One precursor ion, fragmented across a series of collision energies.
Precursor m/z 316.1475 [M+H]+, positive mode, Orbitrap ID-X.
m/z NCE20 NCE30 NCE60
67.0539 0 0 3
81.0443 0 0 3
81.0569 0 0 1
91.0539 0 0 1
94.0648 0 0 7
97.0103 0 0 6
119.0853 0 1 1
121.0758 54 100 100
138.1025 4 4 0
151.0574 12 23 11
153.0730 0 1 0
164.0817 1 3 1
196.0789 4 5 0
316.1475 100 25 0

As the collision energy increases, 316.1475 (C17H22N3OS+) gives way to 121.0758 (C7H9N2+) as the dominant ion.
{"formula": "C17H21N3OS", "smiles": "O=C(NC1CCn2nccc2C1)C1(c2cccs2)CCCC1"}
